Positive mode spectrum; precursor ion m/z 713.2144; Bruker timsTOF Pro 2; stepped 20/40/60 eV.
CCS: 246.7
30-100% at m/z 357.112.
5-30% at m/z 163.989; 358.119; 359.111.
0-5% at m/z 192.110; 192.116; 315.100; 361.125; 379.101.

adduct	[2M+H]+
formula	C18H17ClN4O2
fragments	163.989 C8H3ClNO+
rdbe	12
groups	amide; nitrile; benzene ring; pyrrolidine; aryl chloride
smiles	Cc1nnc(C23CCCC2CN(C(=O)c2ccc(Cl)c(C#N)c2)C3)o1
